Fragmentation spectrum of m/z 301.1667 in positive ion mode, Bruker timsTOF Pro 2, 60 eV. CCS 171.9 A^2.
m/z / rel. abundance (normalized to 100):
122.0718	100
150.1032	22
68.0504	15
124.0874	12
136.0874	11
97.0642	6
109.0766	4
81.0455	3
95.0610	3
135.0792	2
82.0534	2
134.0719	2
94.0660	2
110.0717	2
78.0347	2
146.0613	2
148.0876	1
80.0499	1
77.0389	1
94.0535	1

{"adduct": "[M+H]+", "formula": "C16H20N4O2", "smiles": "N(C(C)=O)c1ccccc1OCc1nnc(C2CCC2)n1C"}
